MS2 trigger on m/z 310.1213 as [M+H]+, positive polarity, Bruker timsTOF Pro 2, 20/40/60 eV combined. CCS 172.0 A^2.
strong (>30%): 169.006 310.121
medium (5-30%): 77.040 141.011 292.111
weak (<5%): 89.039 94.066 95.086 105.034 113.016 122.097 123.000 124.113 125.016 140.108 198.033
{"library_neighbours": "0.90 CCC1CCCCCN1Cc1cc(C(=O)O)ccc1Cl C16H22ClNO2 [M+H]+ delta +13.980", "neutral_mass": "309.1132", "formula": "C16H20ClNO3", "neutral_losses": "H2O (water) to 292.111", "diagnostic_ions": "125.016 = chlorobenzyl, 77.040 = phenyl", "rdbe": "7", "groups": "carboxylic acid; alcohol; tertiary amine; benzene ring; pyrrolidine; aryl chloride", "smiles": "O=C(O)c1ccc(Cl)c(CN2CC3CCC(O)CC3C2)c1"}
